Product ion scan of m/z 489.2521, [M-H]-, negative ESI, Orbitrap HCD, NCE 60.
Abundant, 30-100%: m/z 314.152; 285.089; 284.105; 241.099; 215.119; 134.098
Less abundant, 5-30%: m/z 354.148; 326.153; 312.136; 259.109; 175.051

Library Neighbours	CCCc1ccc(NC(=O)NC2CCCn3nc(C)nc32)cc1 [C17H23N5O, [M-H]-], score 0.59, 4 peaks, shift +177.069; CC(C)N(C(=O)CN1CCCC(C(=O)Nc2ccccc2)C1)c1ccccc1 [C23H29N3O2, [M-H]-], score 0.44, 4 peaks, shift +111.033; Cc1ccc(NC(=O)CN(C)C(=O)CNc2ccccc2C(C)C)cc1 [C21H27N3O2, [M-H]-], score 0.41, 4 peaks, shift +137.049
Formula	C28H34N4O4
Rdbe	14
Smiles	CC(C)c1ccc(NC(=O)CN2C(=O)C3CCCCN3c3ccc(C(=O)N4CCOCC4)cc32)cc1
